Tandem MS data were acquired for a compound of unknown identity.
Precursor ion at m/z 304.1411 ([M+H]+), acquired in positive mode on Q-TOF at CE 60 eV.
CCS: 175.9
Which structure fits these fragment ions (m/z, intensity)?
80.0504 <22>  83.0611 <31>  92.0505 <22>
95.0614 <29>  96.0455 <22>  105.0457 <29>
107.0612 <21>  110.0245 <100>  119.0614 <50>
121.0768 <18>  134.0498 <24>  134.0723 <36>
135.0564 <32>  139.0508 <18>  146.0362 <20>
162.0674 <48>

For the [M+H]+ case the neutral comes to 304.1411 - 1.0073 = 303.1338 Da.
For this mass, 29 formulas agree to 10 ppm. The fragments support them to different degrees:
C11H18FN5O4 -1.5 ppm, 87%
C14H17N5O3 +2.3 ppm, 100%
C9H15F2N9O -9.7 ppm, 96%
Formula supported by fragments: C14H17N5O3, +2.3 ppm, RDBE 9.
Fragment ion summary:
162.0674 C8H8N3O+, loss of C6H10N2O2
135.0564 C7H7N2O+, loss of C7H11N3O2
134.0723 C7H8N3+, loss of C7H10N2O3
119.0614 C7H7N2+, loss of C7H11N3O3
110.0245 C5H4NO2+, loss of C9H14N4O
95.0614 C5H7N2+, loss of C9H11N3O3
83.0611 C4H7N2+, loss of C10H11N3O3
Fragment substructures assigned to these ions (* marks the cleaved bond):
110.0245 *C(=O)c1cc(C)on1
95.0614 *C(*)c1ccnn1C
83.0611 *c1ccnn1C
Identity: 5-methyl-N-[(2R,3R)-1-methyl-2-(1-methyl-1H-pyrazol-5-yl)-5-oxopyrrolidin-3-yl]-1,2-oxazole-3-carboxamide, C14H17N5O3, structure Cc1cc(C(=O)NC2CC(=O)N(C)C2c2ccnn2C)no1.
